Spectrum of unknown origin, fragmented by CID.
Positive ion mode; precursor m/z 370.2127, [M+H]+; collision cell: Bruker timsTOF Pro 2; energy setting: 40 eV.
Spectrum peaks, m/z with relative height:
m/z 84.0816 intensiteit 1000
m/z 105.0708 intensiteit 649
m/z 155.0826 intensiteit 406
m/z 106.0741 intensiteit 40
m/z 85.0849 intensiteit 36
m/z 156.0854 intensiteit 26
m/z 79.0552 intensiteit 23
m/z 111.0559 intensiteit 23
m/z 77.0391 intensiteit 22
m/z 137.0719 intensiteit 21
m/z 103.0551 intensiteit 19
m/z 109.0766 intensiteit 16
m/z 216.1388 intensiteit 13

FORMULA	C21H27N3O3
GROUPS	amide, benzene ring, piperidine
SMILES	CC(C(=O)N1CCCCC1c1nnc(C2CCOCC2)o1)c1ccccc1
